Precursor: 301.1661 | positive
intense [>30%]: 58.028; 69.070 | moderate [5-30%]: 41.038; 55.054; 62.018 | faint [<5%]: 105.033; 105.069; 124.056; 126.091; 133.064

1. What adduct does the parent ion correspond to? [M+H]+
2. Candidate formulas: C8H22ClFN8O (-0.3 ppm), C16H20N4O2 (+0.7 ppm), C16H28OS2 (+2.2 ppm), C14H25N2O3P (-4.8 ppm); 13 CHNOPSFCl formulas within 5 ppm
3. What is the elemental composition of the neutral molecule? C16H20N4O2
4. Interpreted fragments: 126.091 C7H12NO+, 69.070 C5H9+, 58.028 C2H4NO+, 55.054 C4H7+, 41.038 C3H5+
5. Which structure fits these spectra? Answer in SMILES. C(=O)(NCc1noc(-c2ccccc2)n1)N(C)C1CCCC1
6. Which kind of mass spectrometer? Orbitrap ID-X
7. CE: 60% (normalized)
